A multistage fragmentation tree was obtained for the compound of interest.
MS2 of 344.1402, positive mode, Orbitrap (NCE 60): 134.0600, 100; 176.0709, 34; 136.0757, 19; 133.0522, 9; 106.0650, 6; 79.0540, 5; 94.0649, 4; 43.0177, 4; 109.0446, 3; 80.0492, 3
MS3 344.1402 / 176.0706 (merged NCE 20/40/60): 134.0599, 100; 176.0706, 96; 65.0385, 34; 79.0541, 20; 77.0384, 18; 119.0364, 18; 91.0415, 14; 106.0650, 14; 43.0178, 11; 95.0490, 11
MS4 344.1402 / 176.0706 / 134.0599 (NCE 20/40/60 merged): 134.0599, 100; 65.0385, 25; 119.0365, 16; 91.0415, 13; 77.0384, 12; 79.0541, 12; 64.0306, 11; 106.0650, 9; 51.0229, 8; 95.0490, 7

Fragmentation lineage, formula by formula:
C18H19FN3O3+, minus C8H9FN2O gives C10H10NO2+, minus C2H2O gives C8H8NO+
PRECURSOR_TYPE: [M+H]+. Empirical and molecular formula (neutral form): C18H18FN3O3. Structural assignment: Cc1noc(C)c1-c1ccc(CNC(=O)NCc2ccc(F)cc2)o1.
